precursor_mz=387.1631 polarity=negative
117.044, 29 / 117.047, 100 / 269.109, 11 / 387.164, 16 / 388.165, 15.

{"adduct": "[M-H]-", "formula": "C23H21FN4O", "precursor_ion": "C23H20FN4O-", "smiles": "O=C(NCc1ccccc1)NC(Cn1cnc2ccccc21)c1ccc(F)cc1", "instrument": "Bruker timsTOF Pro 2", "collision_energy": "20 eV", "ccs": "196.5"}
